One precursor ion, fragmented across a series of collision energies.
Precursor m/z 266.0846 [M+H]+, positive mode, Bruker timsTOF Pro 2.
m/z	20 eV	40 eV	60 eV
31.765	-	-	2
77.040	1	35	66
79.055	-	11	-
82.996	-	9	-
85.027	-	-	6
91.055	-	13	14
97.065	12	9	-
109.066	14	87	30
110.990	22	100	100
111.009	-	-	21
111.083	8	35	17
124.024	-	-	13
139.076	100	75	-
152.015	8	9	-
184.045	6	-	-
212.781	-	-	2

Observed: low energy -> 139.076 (C8H11O2+) base peak; high energy -> 110.990 (C5H3OS+) base peak.
Q: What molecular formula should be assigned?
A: C13H15NO3S
Q: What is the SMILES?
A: COCC(NC(=O)c1cccs1)c1ccc(C)o1
